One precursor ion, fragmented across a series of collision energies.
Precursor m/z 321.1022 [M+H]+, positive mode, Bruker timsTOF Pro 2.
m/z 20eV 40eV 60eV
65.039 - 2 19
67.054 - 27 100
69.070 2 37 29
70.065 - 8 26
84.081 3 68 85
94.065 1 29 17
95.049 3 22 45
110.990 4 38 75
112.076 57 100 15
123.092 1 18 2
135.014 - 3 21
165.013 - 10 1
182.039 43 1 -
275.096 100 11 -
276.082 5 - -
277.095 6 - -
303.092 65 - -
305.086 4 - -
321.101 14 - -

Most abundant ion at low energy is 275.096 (C13H15N4OS+); at high energy it is 67.054 (C5H7+).
FRAGMENTS	303.092 C14H15N4O2S+; 275.096 C13H15N4OS+; 182.039 C7H8N3OS+; 165.013 C7H5N2OS+; 123.092 C7H11N2+; 112.076 C6H10NO+; 95.049 C6H7O+; 94.065 C6H8N+
FORMULA	C14H16N4O3S
SMILES	O=C1CCCCC(C(=O)NCc2noc(-c3cccs3)n2)N1
NAME	7-oxo-N-{[5-(thiophen-2-yl)-1,2,4-oxadiazol-3-yl]methyl}azepane-2-carboxamide
